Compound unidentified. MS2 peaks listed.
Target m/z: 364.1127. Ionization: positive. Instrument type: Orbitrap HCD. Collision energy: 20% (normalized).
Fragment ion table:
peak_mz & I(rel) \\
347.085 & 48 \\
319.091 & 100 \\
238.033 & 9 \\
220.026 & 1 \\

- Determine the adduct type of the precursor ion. [M+H]+
- Empirical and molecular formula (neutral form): C17H18FN3O3S
- Can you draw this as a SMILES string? CC1OCCN(C(=O)c2csc(Cc3ccccc3F)n2)C1C(N)=O
